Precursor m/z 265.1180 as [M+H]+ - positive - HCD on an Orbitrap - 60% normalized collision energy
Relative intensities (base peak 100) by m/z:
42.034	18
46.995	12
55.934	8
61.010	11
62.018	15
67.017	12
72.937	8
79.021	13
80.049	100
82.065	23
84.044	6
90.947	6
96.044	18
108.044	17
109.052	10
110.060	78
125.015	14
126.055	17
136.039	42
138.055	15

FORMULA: C13H16N2O4
SMILES: c1c(C(=O)N2CCC(C(=O)O)CC2)ccn(C)c1=O
